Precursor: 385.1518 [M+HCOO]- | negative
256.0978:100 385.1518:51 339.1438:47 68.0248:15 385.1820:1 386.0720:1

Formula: C18H20N4O3
Which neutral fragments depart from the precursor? CH2O2 (formic acid from the adduct) to 339.1438
Deduced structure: Cc1c(C(=O)N2CCC(O)(Cn3ccnn3)C2)oc2c(C)cccc12
Which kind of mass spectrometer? Bruker timsTOF Pro 2
Energy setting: 20 eV
CCS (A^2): 190.9
